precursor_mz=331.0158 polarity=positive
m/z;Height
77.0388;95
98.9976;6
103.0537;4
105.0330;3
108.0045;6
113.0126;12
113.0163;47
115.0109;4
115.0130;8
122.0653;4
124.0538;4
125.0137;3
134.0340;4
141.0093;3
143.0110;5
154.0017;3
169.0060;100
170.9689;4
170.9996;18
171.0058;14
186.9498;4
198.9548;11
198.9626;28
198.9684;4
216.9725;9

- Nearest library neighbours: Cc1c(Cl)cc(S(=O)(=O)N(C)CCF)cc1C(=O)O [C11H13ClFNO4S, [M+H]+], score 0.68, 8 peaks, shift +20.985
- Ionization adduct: [M+H]+
- Exact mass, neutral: 330.0077
- Formula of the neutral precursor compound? C12H11ClN2O5S
- Structure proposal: Cc1oncc1NS(=O)(=O)c1cc(Cl)c(C)c(C(=O)O)c1
- MS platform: Bruker timsTOF Pro 2
- Which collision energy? 40 eV
- Collision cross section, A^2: 172.9
